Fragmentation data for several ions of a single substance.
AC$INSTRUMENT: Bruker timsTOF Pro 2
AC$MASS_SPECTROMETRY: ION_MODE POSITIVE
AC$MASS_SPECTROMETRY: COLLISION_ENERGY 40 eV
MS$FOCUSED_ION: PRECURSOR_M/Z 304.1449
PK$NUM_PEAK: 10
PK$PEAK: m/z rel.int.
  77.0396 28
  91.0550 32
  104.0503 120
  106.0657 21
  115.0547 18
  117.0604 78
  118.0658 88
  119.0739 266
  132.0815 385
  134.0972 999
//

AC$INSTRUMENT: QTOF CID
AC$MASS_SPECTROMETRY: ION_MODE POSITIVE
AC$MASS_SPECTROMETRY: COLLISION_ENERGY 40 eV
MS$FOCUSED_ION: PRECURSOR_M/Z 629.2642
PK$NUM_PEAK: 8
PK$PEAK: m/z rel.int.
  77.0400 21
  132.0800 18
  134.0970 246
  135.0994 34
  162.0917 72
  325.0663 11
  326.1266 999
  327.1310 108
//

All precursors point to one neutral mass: 303.1376 from 304.1449 as [M+H]+; 303.1375 from 629.2642 as [2M+Na]+.
Question: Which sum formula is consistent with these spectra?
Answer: C19H17N3O
Question: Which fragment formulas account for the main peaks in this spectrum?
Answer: from the [2M+Na]+ precursor, 326.1266 C19H17N3NaO+, 134.0970 C9H12N+
Question: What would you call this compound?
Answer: 1-{2-[methyl(phenyl)amino]ethyl}-4-oxo-1,4-dihydroquinoline-3-carbonitrile
Question: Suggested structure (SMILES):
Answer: CN(CCn1cc(C#N)c(=O)c2ccccc21)c1ccccc1
